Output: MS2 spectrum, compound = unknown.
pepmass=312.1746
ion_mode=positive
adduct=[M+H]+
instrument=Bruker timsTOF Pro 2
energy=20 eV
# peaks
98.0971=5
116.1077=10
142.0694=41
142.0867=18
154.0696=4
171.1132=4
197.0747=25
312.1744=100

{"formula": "C15H25N3O2S", "smiles": "c1(CC(C)C)ncc(CNC(=O)N2CCC(C(C)O)C2)s1"}
